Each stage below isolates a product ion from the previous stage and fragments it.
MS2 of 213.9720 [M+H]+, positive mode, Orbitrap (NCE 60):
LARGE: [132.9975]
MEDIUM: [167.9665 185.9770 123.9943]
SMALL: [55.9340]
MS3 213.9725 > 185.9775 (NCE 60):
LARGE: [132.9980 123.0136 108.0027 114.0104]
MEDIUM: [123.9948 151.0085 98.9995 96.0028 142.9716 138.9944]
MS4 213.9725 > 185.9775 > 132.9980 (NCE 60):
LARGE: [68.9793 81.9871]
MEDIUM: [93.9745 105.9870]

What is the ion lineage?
C8H5ClNO2S+ -(CO)-> C7H5ClNOS+ -(ClH2O)-> C7H3NS+
Which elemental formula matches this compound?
C8H4ClNO2S
Candidate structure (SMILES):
s1c(C(=O)O)nc2cc(Cl)ccc12
